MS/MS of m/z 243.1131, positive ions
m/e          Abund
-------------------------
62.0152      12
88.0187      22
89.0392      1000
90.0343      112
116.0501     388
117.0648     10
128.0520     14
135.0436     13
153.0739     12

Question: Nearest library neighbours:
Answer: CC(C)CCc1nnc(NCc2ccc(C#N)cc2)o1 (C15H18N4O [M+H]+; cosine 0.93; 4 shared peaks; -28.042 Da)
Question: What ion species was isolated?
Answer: [M+H-CH3OH]+
Question: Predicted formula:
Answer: C15H18N2O3
Question: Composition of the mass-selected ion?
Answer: C14H15N2O2+
Question: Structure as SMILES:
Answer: COCC1(C(=O)O)CCCN1Cc1cccc(C#N)c1
Question: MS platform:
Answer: Bruker timsTOF Pro 2
Question: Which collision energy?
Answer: 60 eV
Question: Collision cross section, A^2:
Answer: 158.0
